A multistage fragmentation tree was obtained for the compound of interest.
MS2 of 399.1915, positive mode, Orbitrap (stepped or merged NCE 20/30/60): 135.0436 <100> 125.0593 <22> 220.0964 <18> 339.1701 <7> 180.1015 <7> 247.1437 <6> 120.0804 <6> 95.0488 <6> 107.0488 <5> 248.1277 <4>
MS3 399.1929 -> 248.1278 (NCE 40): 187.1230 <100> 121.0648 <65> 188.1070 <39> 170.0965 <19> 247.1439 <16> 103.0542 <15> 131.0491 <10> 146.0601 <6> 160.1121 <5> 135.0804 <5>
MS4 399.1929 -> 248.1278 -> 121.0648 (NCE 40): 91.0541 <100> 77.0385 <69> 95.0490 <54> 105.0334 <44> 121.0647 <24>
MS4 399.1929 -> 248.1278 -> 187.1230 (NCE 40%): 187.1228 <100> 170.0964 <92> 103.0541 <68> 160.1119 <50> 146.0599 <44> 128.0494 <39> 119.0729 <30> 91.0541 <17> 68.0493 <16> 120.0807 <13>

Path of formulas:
C22H27N2O5+ -(C8H9NO2)-> C14H18NO3+ -(C6H9NO2)-> C8H9O+
- which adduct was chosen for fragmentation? [M+H]+
- Which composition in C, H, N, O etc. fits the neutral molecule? C22H26N2O5
- Report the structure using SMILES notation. O=C(NCCCC(=O)NC(Cc1ccccc1)C(=O)OC)c1cccc(OC)c1
